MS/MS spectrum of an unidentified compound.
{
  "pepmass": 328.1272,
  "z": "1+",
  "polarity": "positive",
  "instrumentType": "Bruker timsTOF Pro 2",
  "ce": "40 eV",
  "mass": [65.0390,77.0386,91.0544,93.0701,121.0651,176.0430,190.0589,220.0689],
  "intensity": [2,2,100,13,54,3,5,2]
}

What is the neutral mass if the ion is [M+H]+? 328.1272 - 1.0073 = 327.1199 Da.
Elemental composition C15H16F3N3O2 (+1.4 ppm, RDBE 8), picked from 51 formulas within 10 ppm.
Product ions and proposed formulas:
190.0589 C7H7F3N3+, loss of C8H10O2
176.0430 C6H5F3N3+, loss of C9H12O2
121.0651 C8H9O+, loss of C7H8F3N3O
93.0701 C7H9+, loss of C8H8F3N3O2
91.0544 C7H7+, loss of C8H10F3N3O2; benzyl/tropylium
Hence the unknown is c1(OC)ccccc1CN(CCO)c1nccc(C(F)(F)F)n1, corresponding to C15H16F3N3O2.
